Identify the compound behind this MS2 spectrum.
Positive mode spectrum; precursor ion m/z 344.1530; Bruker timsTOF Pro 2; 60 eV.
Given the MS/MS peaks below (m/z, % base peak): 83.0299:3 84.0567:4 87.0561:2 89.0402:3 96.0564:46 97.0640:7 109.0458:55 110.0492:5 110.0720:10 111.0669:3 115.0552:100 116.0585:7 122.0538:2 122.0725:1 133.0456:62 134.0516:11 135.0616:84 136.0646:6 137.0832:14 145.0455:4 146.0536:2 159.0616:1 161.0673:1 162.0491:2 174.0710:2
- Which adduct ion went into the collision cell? [M+H]+
- Determine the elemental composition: C17H18FN5O2
- Record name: 7-[4-(4-fluorophenyl)but-3-enoyl]-3-methyl-5H,6H,7H,8H-[1,2,4]triazolo[4,3-a]pyrazine-6-carboxamide
- Resolved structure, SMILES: Cc1nnc2n1CC(C(N)=O)N(C(=O)CC=Cc1ccc(F)cc1)C2
